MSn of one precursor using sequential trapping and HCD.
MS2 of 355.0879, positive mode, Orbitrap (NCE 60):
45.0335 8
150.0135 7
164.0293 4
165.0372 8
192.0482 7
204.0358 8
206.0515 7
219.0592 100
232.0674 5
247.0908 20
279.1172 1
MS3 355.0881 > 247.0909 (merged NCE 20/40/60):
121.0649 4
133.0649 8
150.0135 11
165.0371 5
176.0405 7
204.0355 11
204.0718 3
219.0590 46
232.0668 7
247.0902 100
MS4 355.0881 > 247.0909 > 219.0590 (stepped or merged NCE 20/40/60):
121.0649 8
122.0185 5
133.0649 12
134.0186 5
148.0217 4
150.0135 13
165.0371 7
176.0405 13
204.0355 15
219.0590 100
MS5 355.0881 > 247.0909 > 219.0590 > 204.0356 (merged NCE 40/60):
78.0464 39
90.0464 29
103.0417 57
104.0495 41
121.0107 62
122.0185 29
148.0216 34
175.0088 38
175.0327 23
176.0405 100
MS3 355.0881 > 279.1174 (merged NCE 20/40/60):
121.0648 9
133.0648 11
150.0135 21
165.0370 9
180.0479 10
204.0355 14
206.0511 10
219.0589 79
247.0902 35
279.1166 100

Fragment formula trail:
C16H20ClN2O3S+ -(C3H5ClO2)-> C13H15N2OS+ -(C2H4)-> C11H11N2OS+ -(CH3)-> C10H8N2OS+
C16H20ClN2O3S+ -(C2HClO)-> C14H19N2O2S+
Q: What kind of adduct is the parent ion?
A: [M+H]+
Q: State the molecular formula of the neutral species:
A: C16H19ClN2O3S
Q: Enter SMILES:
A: COCCCN(C(=O)CCl)c1nc(-c2ccc(OC)cc2)cs1
